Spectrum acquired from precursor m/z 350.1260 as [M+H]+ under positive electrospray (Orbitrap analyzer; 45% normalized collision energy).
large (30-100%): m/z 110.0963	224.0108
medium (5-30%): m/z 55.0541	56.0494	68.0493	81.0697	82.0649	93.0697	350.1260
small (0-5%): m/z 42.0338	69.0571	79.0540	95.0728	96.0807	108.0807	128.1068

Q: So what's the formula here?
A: C17H20ClN3O3
Q: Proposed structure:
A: CN1C(=O)COc2c(C(=O)NC3CN4CCC3CC4)cc(Cl)cc21
Q: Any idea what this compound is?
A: Azasetron
